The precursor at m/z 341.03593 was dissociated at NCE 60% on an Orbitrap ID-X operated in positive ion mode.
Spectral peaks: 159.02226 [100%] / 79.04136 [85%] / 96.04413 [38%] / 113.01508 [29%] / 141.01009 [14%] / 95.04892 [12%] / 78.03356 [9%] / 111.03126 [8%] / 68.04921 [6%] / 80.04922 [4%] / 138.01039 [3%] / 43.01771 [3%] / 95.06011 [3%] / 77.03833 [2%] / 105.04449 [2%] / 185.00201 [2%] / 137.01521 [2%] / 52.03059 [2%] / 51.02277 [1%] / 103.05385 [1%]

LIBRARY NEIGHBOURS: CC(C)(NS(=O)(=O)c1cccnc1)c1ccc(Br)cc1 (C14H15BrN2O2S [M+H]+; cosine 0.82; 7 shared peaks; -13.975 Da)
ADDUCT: [M+H]+
NEUTRAL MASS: 340.0285
FORMULA: C14H13ClN2O4S
FRAGMENTS: 159.02226 C5H7N2O2S+, 113.01508 C6H6Cl+, 80.04922 C5H6N+, 79.04136 C5H5N+, 78.03356 C5H4N+
SMILES: O=C(O)CC(NS(=O)(=O)c1cccnc1)c1cccc(Cl)c1
